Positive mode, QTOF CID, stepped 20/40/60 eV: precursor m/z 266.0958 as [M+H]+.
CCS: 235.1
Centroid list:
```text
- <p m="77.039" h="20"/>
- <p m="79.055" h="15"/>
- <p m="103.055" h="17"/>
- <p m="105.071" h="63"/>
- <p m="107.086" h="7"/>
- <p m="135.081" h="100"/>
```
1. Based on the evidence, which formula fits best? C12H15N3O2S
2. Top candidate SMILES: COc1ccc(C)cc1Cn1cnnc1S(C)=O
